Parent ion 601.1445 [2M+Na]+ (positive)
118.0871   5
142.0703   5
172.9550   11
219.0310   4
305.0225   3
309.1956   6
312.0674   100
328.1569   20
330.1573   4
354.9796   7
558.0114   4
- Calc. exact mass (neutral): 289.0784
- what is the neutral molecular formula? C12H16FNO4S
- Annotate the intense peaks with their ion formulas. 312.0674 C12H16FNNaO4S+, 118.0871 C5H12NO2+
- Any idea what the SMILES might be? c1(S(=O)(=O)N2CC(OC)C(OC)C2)ccccc1F
- Which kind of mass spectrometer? Bruker timsTOF Pro 2
- Collision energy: 20/40/60 eV combined
- CCS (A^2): 220.1
